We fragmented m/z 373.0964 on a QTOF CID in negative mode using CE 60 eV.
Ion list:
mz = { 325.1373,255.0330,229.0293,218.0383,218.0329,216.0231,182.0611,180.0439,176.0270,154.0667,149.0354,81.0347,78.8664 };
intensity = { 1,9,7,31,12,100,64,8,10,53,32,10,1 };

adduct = [M-H]-
fragments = 255.0330 C14H8ClN2O-, 218.0383 C12H9ClNO-, 218.0329 C10H6N2O4-, 216.0231 C12H7ClNO-, 182.0611 C12H8NO-, 154.0667 C11H8N-, 149.0354 C7H5N2O2-, 81.0347 C5H5O-
formula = C19H19ClN2O4
rdbe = 11
smiles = CC1(C(=O)O)CCN(C(=O)c2ccc(=O)n(Cc3ccccc3Cl)c2)C1
